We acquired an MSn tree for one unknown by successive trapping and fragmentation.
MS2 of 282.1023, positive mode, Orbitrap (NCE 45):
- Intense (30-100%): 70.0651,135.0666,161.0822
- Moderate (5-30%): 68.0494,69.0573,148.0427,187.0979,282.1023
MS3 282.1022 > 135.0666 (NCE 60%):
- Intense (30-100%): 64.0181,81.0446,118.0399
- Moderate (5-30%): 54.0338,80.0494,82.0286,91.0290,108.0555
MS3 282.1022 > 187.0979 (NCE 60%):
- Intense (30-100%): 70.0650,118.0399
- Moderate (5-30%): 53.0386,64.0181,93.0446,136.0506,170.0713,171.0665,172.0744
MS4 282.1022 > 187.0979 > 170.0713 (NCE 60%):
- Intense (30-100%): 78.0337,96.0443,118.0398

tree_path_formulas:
C11H16N5O2S+ -(C5H9NO2S)-> C6H7N4+
C11H16N5O2S+ -(CH5NO2S)-> C10H11N4+ -(H3N)-> C10H8N3+
{"adduct": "[M+H]+", "formula": "C11H15N5O2S", "smiles": "CS(=O)(=O)NC1CC(Nc2ncnc3[nH]ccc23)C1"}
